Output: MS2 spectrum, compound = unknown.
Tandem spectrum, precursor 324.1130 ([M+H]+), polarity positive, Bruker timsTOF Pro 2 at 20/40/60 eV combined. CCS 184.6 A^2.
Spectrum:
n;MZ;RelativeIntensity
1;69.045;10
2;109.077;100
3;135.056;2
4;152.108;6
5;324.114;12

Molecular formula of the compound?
C13H17N5O3S
Candidate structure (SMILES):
c1cnc(C(C)(C)NC(=O)c2ccc(S(=O)(=O)NC)nc2)[nH]1
